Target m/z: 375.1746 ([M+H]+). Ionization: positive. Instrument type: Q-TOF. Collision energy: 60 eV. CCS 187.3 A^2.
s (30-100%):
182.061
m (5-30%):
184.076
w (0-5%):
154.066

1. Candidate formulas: C12H28ClFN6O2S (+1.7 ppm), C20H26N2O3S (+2.4 ppm), C13H29ClFN4O3P (+6.3 ppm), C17H22N6O4 (-7.8 ppm), C17H27F5OS (-7.9 ppm); 89 CHNOPSFCl formulas within 10 ppm
2. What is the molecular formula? C20H26N2O3S
3. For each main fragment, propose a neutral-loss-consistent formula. 184.076 C12H10NO+, 182.061 C12H8NO+
4. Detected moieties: sulfone; secondary amine; benzene ring; pyridine
5. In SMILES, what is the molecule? CC(NCc1cccnc1Oc1cccc(S(C)(=O)=O)c1)C1CCCC1
